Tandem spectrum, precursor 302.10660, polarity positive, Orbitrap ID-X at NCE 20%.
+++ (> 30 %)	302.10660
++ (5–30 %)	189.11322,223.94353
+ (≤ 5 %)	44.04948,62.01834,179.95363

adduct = [M+H]+
formula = C14H15N5OS
smiles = O=C(c1cscn1)N1CC2CN(c3cnccn3)CC2C1
